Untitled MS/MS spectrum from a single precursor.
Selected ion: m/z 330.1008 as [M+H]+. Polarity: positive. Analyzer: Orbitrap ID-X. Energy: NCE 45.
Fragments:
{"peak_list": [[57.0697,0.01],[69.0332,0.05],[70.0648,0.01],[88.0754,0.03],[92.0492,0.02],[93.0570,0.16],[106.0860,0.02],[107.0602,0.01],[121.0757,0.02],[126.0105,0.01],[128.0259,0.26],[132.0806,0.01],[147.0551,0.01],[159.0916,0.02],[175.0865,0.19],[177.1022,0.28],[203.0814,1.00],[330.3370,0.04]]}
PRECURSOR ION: C17H17ClN3O2+
FRAGMENTS: 203.0814 C11H11N2O2+, 177.1022 C10H13N2O+, 175.0865 C10H11N2O+, 128.0259 C6H7ClN+, 93.0570 C6H7N+
FORMULA: C17H16ClN3O2
GROUPS: lactam, urea, benzene ring, aryl chloride
SMILES: O=C(Nc1ccc(Cl)cc1)Nc1ccc(N2CCCC2=O)cc1
